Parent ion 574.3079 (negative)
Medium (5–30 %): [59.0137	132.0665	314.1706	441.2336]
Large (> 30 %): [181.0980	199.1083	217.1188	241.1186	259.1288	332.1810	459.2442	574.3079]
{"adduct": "[M-H]-", "neutral_mass": "575.3166", "candidate_formulas": "C20H46ClN9O8 (-1.1 ppm), C27H50N3O6PS (-1.1 ppm), C25H45N5O10 (-2.5 ppm), C23H46N9O4PS (+3.6 ppm); 131 CHNOPSFCl formulas within 5 ppm", "formula": "C25H45N5O10", "fragments": "259.1288 C11H19N2O5-; 241.1186 C11H17N2O4-; 217.1188 C9H17N2O4-", "class": "Fatty amides", "smiles": "CC(=O)N(O)CCCCCNC(=O)CCC(=O)N(O)CCCCCNC(=O)CCC(=O)N(O)CCCCC(=O)O", "name": "MFO-1", "instrument": "Orbitrap ID-X", "collision_energy": "20% (normalized)"}
